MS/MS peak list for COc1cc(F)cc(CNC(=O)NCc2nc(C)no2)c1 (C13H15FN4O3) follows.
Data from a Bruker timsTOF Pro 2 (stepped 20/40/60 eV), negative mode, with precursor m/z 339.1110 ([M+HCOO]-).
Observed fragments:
293.105	100
209.073	45
180.047	18
71.024	6
152.052	4
165.023	3
CCS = 178.3
